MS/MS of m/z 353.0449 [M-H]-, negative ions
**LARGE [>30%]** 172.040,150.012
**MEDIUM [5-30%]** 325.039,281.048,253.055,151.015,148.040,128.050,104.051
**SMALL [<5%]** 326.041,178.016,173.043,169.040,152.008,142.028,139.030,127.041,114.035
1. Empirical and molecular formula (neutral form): C17H11ClN4O3
2. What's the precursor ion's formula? C17H10ClN4O3-
3. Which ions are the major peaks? 148.040 C8H6NO2-; 114.035 C8H4N-; 104.051 C7H6N-
4. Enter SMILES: O=C(Nc1ccc2c(c1)C(=O)OC2)c1cn(-c2cccc(Cl)c2)nn1
5. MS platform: Bruker timsTOF Pro 2
6. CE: 20/40/60 eV combined
7. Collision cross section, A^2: 187.0
